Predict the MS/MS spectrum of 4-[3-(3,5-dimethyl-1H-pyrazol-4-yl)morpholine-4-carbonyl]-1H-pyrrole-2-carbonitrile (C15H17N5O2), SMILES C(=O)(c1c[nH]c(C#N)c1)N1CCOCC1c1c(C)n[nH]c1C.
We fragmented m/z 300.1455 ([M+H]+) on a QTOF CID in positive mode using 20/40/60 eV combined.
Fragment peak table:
119.024 999 C6H3N2O+
300.146 666 C15H18N5O2+
86.061 608 C4H8NO+
162.066 353 C8H8N3O+
139.087 197 C7H11N2O+
91.029 139 C5H3N2+
97.077 133 C5H9N2+
204.077 103 C10H10N3O2+
Ion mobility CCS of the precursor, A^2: 178.9
